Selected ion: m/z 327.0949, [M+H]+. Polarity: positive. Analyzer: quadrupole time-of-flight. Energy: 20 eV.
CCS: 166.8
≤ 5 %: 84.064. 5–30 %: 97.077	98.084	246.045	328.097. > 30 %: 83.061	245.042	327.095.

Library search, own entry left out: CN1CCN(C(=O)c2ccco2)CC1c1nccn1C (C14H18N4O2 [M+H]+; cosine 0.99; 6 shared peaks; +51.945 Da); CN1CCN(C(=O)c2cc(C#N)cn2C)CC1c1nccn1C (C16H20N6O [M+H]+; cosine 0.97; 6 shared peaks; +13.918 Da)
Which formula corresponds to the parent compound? C13H18N4O2S2
Note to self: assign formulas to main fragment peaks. 245.042 C9H13N2O2S2+; 98.084 C5H10N2+; 97.077 C5H9N2+; 83.061 C4H7N2+
Deduced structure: CN1CCN(S(=O)(=O)c2cccs2)CC1c1nccn1C
Molecule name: 1-methyl-2-(1-methyl-1H-imidazol-2-yl)-4-(thiophene-2-sulfonyl)piperazine
